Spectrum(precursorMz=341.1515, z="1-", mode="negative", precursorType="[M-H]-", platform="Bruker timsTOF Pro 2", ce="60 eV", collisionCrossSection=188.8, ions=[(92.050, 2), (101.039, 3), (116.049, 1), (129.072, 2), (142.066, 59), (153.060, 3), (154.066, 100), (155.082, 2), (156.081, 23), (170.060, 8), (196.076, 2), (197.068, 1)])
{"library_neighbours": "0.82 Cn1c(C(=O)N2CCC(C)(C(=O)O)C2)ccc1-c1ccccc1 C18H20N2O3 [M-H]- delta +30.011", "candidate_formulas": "C19H22N2O4 (+2.4 ppm), C9H20F2N8O4 (+3.6 ppm), C12H27N2O7P (+9.3 ppm); 56 CHNOPSFCl formulas within 10 ppm", "formula": "C19H22N2O4", "groups": "carboxylic acid; amide; benzene ring", "smiles": "Cn1c(C(=O)N(CC(=O)O)C2CCOCC2)ccc1-c1ccccc1", "name": "2-[1-(1-methyl-5-phenyl-1H-pyrrol-2-yl)-N-(oxan-4-yl)formamido]acetic acid"}
